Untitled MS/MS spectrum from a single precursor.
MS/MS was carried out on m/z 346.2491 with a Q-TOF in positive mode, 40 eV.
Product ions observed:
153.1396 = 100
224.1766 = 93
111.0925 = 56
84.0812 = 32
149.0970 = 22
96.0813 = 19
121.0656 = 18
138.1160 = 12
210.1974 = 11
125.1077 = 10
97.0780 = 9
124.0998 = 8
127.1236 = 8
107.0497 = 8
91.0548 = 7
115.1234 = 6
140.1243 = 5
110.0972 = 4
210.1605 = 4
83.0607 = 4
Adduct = [M+H]+
Formula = C20H31N3O2
Name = 1-[3-(4-ethylpiperazin-1-yl)azetidin-1-yl]-2-(2-methylphenoxy)butan-1-one
Smiles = N1(CC)CCN(C2CN(C(=O)C(CC)Oc3ccccc3C)C2)CC1
